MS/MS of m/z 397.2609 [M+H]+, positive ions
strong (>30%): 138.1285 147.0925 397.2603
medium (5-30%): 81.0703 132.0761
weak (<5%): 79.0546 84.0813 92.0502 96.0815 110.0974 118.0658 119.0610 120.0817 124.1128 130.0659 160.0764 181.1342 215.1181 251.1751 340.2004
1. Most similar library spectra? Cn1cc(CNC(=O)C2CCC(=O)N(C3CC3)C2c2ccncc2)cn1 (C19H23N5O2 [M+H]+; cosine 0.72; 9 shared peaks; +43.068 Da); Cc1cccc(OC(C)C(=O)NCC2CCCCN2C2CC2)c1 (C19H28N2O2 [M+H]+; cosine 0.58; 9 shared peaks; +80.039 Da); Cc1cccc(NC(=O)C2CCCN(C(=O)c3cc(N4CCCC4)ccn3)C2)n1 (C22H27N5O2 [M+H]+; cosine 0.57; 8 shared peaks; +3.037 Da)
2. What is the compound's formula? C23H32N4O2
3. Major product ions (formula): 147.0925 C9H11N2+; 138.1285 C9H16N+; 81.0703 C6H9+
4. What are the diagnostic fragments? 84.0813 = tetrahydropyridinium (piperidine type)
5. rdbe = 10
6. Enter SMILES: C1CC1N1CCCCC1CNC(=O)C1CCC(=O)N(C2CC2)C1c1ccncc1
7. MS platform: Bruker timsTOF Pro 2
8. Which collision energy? 20/40/60 eV combined
9. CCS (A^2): 193.5
